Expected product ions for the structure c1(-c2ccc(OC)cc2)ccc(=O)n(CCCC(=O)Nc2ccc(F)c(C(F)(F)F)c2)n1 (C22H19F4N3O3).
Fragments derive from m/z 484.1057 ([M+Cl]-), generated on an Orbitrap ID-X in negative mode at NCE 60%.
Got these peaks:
│ Product m/z │ Rel. Int. │ label │
│ 68.9980 │ 0.04 │  │
│ 116.0268 │ 0.04 │  │
│ 117.0348 │ 0.04 │  │
│ 133.0294 │ 0.09 │  │
│ 145.0296 │ 0.05 │  │
│ 158.0375 │ 0.13 │  │
│ 186.0436 │ 1.00 │  │
│ 201.0671 │ 0.69 │ C11H9N2O2- │
